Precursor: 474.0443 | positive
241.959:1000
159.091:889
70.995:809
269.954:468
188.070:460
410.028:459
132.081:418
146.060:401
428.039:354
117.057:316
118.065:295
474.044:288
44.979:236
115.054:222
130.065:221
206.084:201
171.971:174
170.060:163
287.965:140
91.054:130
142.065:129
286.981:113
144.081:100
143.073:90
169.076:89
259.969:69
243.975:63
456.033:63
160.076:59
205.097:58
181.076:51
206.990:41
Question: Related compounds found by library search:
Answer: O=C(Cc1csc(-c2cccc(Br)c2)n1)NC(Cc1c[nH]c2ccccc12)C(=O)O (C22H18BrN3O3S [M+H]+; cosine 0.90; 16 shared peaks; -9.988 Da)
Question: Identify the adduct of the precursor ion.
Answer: [M+H]+
Question: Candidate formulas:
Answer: C22H17Cl2N3O3S (+0.5 ppm), C10H13F6N7O4S2 (-0.9 ppm), C17H12Cl2F3N7O2 (-2.4 ppm), C11H9F5N9O5P (-3.0 ppm), C27H14Cl2FNO2 (-3.3 ppm); 213 CHNOPSFCl formulas within 5 ppm
Question: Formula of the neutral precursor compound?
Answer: C22H17Cl2N3O3S
Question: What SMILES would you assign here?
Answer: O=C(Cc1csc(-c2c(Cl)cccc2Cl)n1)NC(Cc1c[nH]c2ccccc12)C(=O)O
Question: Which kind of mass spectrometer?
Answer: Orbitrap ID-X, MSn scans merged into one pseudo-MS2
Question: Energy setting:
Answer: NCE 20/30/40/60 merged
